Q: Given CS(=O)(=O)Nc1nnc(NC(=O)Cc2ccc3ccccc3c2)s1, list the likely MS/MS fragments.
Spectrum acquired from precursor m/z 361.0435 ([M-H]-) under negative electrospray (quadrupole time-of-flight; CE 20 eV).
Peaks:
peaks = [(283.0664, 100, "C14H11N4OS-"), (361.0441, 73, "C15H13N4O3S2-"), (192.9860, 50, "C3H5N4O2S2-"), (115.0086, 27, "C2H3N4S-"), (129.0239, 6, "C3H5N4S-")]
Ion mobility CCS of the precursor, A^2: 189.6
